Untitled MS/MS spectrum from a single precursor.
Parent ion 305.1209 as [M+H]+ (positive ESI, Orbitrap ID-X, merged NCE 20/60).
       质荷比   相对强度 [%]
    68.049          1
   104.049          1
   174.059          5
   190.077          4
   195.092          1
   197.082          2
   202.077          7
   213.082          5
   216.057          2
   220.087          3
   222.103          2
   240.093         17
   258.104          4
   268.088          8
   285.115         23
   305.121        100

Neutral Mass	304.1136
Precursor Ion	C15H15F2N4O+
Fragments	285.115 C15H14FN4O+, 268.088 C15H11FN3O+, 240.093 C14H11FN3+, 202.077 C11H9FN3+, 174.059 C10H7FN2+
Neutral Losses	FH (hydrogen fluoride) to 285.115
Formula	C15H14F2N4O
Rdbe	10
Groups	amide; aniline nitrogen; benzene ring; pyrrolidine; pyrimidine; aryl fluoride
Smiles	NC(=O)C1(F)CCN(c2ncnc(-c3ccccc3)c2F)C1
Name	3-fluoro-1-(5-fluoro-6-phenylpyrimidin-4-yl)pyrrolidine-3-carboxamide
